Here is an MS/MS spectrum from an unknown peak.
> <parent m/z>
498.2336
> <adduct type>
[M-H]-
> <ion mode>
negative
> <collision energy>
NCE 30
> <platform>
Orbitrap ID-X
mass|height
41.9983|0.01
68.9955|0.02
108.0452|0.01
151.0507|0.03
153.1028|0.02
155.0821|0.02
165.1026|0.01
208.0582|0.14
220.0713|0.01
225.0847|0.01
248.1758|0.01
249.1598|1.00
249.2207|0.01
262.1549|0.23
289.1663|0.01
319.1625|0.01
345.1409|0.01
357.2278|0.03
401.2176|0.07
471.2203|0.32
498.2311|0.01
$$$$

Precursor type [M-H]-; M(neutral) = 498.2336 + 1.0073 = 499.2409 Da.
formula_candidates=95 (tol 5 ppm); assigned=C23H32F3N5O4; error=+0.5 ppm; rdbe=9
Assign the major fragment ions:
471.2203 C22H30F3N4O4-, loss of hydrogen cyanide (CHN)
401.2176 C19H28F3N4O2-, loss of C4H3NO2
262.1549 C14H20N3O2-, loss of C9H11F3N2O2
249.1598 C14H21N2O2-, loss of C9H10F3N3O2
Likely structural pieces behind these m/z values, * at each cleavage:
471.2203 *C(CC1CCNC1=O)NC(=O)C1C2C(CN1C(=O)C(NC(=O)C(F)(F)F)C(C)(C)C)C2(C)C
Compound: Nirmatrelvir. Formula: C23H32F3N5O4. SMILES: CC(C)(C)C(NC(=O)C(F)(F)F)C(=O)N1CC2C(C1C(=O)NC(C#N)CC1CCNC1=O)C2(C)C.
